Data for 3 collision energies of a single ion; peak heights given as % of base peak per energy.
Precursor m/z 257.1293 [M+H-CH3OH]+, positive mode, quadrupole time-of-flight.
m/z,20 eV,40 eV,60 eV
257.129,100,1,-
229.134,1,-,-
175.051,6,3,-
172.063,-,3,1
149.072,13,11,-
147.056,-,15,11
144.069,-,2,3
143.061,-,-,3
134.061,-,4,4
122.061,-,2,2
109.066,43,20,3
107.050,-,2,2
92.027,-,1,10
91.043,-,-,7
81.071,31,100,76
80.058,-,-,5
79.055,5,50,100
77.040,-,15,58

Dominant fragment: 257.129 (C15H17N2O2+) at low energy, 79.055 (C6H7+) at high energy.
- Best-fit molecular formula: C16H20N2O3
- SMILES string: C1CCC(OC)(c2nc(-c3ccc(OC)cc3)no2)CC1
